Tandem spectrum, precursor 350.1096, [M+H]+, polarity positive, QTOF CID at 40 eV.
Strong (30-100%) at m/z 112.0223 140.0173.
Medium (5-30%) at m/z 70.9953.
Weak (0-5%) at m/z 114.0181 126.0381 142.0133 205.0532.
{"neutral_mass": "349.1016", "formula": "C17H20ClN3OS", "groups": "amide; aniline nitrogen; benzene ring; piperidine; thiazole; aryl chloride", "smiles": "Cc1nc(C)c(C(=O)Nc2cc(Cl)ccc2N2CCCCC2)s1", "name": "N-[5-chloro-2-(piperidin-1-yl)phenyl]-2,4-dimethyl-1,3-thiazole-5-carboxamide"}
